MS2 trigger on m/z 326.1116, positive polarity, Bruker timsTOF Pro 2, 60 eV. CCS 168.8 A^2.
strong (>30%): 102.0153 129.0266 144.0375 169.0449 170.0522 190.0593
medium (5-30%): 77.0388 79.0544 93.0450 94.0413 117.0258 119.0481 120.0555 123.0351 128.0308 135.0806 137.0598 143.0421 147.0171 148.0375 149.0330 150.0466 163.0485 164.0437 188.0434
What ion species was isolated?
[M+H]+
Name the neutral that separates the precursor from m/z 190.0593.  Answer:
C8H8O2
Deduce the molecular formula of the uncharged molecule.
C15H14F3N3O2
Functional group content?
methoxy; aniline nitrogen; benzene ring; pyrimidine; trifluoromethyl
Compound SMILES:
COc1ccc2c(c1)OCCN(c1nccc(C(F)(F)F)n1)C2
Compound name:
8-methoxy-4-[4-(trifluoromethyl)pyrimidin-2-yl]-2,3,4,5-tetrahydro-1,4-benzoxazepine
